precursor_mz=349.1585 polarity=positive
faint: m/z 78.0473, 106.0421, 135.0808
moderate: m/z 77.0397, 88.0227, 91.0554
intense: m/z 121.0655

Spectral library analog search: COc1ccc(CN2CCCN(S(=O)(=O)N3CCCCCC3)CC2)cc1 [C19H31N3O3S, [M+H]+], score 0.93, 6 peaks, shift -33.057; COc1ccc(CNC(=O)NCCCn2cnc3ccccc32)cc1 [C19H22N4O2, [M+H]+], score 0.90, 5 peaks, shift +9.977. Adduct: [M+H]+. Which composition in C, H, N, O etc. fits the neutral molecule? C18H24N2O3S. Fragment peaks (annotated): 121.0655 C8H9O+, 88.0227 C3H6NS+, 77.0397 C6H5+. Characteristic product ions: 121.0655 = methoxybenzyl; 91.0554 = benzyl/tropylium; 77.0397 = phenyl. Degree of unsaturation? 8. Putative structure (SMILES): COc1ccc(CCC(=O)N2CSCC2C(=O)NCC2CC2)cc1. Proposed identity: N-(cyclopropylmethyl)-3-[3-(4-methoxyphenyl)propanoyl]-1,3-thiazolidine-4-carboxamide. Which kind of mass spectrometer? Bruker timsTOF Pro 2. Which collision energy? 60 eV. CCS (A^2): 178.7.
